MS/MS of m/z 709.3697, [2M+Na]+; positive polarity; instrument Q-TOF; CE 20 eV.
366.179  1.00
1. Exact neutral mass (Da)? 343.1896
2. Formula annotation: C19H25N3O3
